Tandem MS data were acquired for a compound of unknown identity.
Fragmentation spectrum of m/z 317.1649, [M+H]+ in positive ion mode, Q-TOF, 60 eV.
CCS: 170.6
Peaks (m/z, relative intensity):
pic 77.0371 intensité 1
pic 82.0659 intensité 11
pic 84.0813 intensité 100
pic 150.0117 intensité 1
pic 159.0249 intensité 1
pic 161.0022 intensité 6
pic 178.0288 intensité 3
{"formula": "C13H24N4O3S", "smiles": "Cc1onc(N)c1S(=O)(=O)NC1CCN(C(C)(C)C)CC1"}
